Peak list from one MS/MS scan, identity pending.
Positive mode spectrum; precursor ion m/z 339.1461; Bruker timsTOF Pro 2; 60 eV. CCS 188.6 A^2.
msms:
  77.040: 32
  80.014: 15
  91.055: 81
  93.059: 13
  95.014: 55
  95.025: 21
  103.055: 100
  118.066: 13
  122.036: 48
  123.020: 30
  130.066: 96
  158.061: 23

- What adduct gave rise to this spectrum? [M+H]+
- Precursor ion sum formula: C18H19N4O3+
- List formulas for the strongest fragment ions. 130.066 C9H8N+, 122.036 C5H4N3O+, 91.055 C7H7+
- Ion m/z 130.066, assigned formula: C9H8N+
- Any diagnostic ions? 77.040 = phenyl
- Neutral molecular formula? C18H18N4O3
- Detected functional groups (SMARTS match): amide, benzene ring
- Canonical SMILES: n1c(C(=O)Nc2cc(-c3ccc(C)cc3)no2)ccc(=O)n1CCC
- Name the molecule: N-[3-(4-methylphenyl)-1,2-oxazol-5-yl]-6-oxo-1-propyl-1,6-dihydropyridazine-3-carboxamide
